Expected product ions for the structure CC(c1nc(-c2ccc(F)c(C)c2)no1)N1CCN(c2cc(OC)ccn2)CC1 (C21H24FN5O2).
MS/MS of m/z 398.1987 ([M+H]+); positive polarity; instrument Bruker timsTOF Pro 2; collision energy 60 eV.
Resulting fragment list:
```
1) 177.1026|100 [C10H13N2O+]
2) 151.0869|93 [C8H11N2O+]
3) 108.0449|32 [C6H6NO+]
4) 162.0790|12
5) 133.0765|10 [C8H9N2+]
6) 149.0716|8
7) 125.0714|7 [C6H9N2O+]
8) 136.0632|6
9) 134.0840|6
10) 147.0557|5 [C8H7N2O+]
11) 161.0715|5 [C9H9N2O+]
12) 134.0502|4
```
